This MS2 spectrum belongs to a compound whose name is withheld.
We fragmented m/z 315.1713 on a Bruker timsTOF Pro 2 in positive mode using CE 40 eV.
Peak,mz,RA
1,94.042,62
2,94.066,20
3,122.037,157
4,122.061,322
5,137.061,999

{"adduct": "[M+H]+", "formula": "C18H22N2O3", "groups": "amide, phenol, methoxy, benzene ring", "smiles": "COc1cc(CN(C(=O)c2[nH]c(C)cc2C)C2CC2)ccc1O"}
